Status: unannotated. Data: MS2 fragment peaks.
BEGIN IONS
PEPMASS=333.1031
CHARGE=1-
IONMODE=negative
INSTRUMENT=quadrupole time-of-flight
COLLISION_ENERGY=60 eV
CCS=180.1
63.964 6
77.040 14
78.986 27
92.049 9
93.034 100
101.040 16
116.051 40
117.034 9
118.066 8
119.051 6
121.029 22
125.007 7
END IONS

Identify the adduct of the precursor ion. [M-H]-. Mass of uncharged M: 334.1100. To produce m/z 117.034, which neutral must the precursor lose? C7H12N4O2S. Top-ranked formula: C15H18N4O3S. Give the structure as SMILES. Cc1c(CNC(=O)NC2CS(=O)(=O)c3ccccc32)cnn1C. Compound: 3-[(1,5-dimethyl-1H-pyrazol-4-yl)methyl]-1-(1,1-dioxo-2,3-dihydro-1lambda6-benzothiophen-3-yl)urea.
